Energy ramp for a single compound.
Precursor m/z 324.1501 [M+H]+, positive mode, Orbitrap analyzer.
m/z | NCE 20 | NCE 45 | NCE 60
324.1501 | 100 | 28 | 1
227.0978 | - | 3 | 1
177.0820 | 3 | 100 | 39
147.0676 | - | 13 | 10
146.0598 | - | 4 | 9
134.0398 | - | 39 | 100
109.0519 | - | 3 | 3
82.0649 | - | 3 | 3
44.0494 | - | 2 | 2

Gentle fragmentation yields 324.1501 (C19H19FN3O+) as the main ion, while stronger fragmentation makes 134.0398 (C8H5FN+) the main ion.
fragments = 177.0820 C10H10FN2+; 147.0676 C9H9NO+; 134.0398 C8H5FN+
formula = C19H18FN3O
smiles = N#Cc1ccc(CN2CC3CC(C2)c2cccc(=O)n2C3)c(F)c1
